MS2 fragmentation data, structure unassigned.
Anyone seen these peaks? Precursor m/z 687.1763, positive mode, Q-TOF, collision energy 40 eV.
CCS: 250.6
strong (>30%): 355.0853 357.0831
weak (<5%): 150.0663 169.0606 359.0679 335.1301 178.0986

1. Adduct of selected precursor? [2M+H]+
2. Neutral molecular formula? C16H14ClN5O2
3. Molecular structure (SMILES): COc1ccc(Cl)cc1-c1cc(NC(=O)c2ccnc(C)n2)[nH]n1
